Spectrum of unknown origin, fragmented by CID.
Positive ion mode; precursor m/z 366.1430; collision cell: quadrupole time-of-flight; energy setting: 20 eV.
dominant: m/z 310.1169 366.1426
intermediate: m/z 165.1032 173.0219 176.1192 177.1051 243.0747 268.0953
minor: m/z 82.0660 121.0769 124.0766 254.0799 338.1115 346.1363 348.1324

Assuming [M+H]+, what neutral mass results? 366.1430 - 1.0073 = 365.1357 Da.
88 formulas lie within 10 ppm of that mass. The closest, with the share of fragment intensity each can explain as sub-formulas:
C11H18F3N9S -0.2 ppm, 99%
C13H24FN5O2S2 +0.5 ppm, 100%
C13H16FN9O3 -0.8 ppm, 100%
C15H19F4N3O3 -1.5 ppm, 100%
C18H18F3N3O2 +1.7 ppm, 100%
Coverage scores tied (C18H18F3N3O2, C13H16FN9O3); formula set to C18H18F3N3O2 (+1.7 ppm, RDBE 10).
Formulas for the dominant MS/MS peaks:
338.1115 C16H15F3N3O2+, loss of ethylene (C2H4)
310.1169 C15H15F3N3O+, loss of C3H4O
268.0953 C14H13F3NO+, loss of C4H6N2O
254.0799 C13H11F3NO+, loss of C5H8N2O
173.0219 C8H4F3O+, loss of C10H15N3O
Which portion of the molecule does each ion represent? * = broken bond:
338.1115 *c1nnc(C23CCC2CCN3C(=O)c2cccc(C(F)(F)F)c2)o1
268.0953 *C12CCC1CCN2C(=O)c1cccc(C(F)(F)F)c1
173.0219 *C(=O)c1cccc(C(F)(F)F)c1
Candidate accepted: CCc1nnc(C23CCC2CCN3C(=O)c2cccc(C(F)(F)F)c2)o1, C18H18F3N3O2.
